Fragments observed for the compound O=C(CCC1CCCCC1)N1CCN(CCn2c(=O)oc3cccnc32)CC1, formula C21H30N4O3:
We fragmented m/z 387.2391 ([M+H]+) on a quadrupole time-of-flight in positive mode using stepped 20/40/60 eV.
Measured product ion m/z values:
79.0546 | 3 C6H7+ / 84.0813 | 3 C5H10N+ / 93.0703 | 5 C7H9+ / 113.1079 | 17 C6H13N2+ / 121.1017 | 7 C9H13+ / 163.0512 | 7 C8H7N2O2+ / 206.0934 | 4 C10H12N3O2+ / 208.1704 | 3 C13H22NO+ / 249.1356 | 67 C12H17N4O2+ / 344.1978 | 4 C19H26N3O3+ / 387.2412 | 100 C21H31N4O3+
Collision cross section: 205.6
